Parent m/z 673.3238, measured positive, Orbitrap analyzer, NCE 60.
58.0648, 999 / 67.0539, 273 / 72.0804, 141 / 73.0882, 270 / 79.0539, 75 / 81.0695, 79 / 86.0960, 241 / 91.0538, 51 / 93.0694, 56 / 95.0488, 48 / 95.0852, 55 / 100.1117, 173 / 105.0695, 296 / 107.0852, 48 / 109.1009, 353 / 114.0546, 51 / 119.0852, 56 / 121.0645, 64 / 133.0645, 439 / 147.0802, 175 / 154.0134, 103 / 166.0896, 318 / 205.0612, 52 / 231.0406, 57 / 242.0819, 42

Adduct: [M+H-H2O]+
Formula: C34H50N4O9S
Groups: lactone, lactam, sulfone, ketone, alcohol, tertiary amine, pyrrolidine
Name: Dalfopristin
Smiles: CCN(CC)CCS(=O)(=O)C1CCN2C(=O)c3coc(n3)CC(=O)CC(O)C=C(C)C=CCNC(=O)C=CC(C)C(C(C)C)OC(=O)C12
